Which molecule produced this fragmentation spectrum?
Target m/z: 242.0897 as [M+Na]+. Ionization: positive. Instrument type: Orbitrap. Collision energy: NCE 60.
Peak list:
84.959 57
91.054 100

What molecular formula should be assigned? C11H13N3O2
Best-matching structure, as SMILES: CC(C)Cc1nnc2c(C(=O)O)cccn12
